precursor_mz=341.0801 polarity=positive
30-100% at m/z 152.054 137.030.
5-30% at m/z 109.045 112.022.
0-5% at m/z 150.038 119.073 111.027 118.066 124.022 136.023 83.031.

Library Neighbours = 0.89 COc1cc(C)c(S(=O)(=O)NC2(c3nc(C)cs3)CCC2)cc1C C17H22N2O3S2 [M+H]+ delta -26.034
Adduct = [M+H]+
Formula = C15H17FN2O2S2
Fragments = 109.045 C7H6F+
Diagnostic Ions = 109.045 = fluorobenzyl
Groups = sulfonamide; benzene ring; thiazole; aryl fluoride
Smiles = Cc1csc(C2(NS(=O)(=O)Cc3ccccc3F)CCC2)n1
Instrument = Bruker timsTOF Pro 2
Collision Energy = 40 eV
